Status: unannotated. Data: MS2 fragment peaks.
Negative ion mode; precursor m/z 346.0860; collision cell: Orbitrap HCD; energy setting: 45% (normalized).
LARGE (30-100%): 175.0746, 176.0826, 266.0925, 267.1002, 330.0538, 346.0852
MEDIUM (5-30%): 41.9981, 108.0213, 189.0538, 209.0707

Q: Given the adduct [M-H]-, what is the neutral mass? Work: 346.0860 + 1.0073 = 347.0933 Da.
Formula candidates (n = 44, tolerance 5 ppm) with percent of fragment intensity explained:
C11H18ClN7O2S +0.4 ppm, 96%
C16H17N3O4S -2.0 ppm, 100%
C8H19ClFN7O3S -2.8 ppm, 100%
C16H14FN3O5 +4.4 ppm, 85%
Result: C16H17N3O4S (-2.0 ppm, RDBE 10). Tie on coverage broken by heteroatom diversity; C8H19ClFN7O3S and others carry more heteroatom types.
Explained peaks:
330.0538 C15H12N3O4S-, loss of CH4
176.0826 C9H10N3O-, loss of C7H6O3S
175.0746 C9H9N3O-, loss of C7H7O3S
41.9981 CNO-, loss of C15H16N2O3S; cyanate
Fragment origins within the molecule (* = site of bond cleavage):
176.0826 *Nc1ccc2c(c1)CN(C)C(=O)N2
175.0746 *Nc1ccc2c(c1)CN(C)C(=O)N2
The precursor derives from PFI-1 (C16H17N3O4S), SMILES COc1ccccc1S(=O)(=O)Nc1ccc2c(c1)CN(C)C(=O)N2.
Class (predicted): Organoheterocyclic compounds > Diazanaphthalenes > Benzodiazines
